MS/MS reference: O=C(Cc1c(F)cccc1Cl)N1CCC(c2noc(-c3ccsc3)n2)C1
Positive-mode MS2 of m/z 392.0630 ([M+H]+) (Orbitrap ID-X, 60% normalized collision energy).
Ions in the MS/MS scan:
68.049  3.7 [C4H6N+]
79.021  4.9
81.017  7.8
85.010  10.4 [C4H5S+]
95.060  32.4 [C5H7N2+]
110.035  19.1
110.990  94.8
113.071  7.6
128.016  3.0
143.006  100.0 [C7H5ClF+]
146.084  11.5
176.028  46.1 [C8H6N3S+]
193.043  3.0 [C9H9N2OS+]
194.038  13.1 [C8H8N3OS+]
204.065  7.2
222.070  13.1 [C10H12N3OS+]
